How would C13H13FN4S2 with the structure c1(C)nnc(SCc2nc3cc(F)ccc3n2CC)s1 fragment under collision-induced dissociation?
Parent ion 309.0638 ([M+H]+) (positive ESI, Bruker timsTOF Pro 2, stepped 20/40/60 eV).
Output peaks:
abundant, 30-100% at m/z 177.0829 [C10H10FN2+].
less abundant, 5-30% at m/z 109.0453 [C7H6F+] / 110.0410 / 136.0542 / 137.0521 [C7H6FN2+] / 149.0515 [C8H6FN2+] / 175.0668 [C10H8FN2+] / 209.0547 [C10H10FN2S+] / 309.0643 [C13H14FN4S2+].
low abundance, 0-5% at m/z 83.0298 / 95.0297 / 122.0405 / 151.0666 [C8H8FN2+] / 181.0235 [C8H6FN2S+].
CCS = 167.7
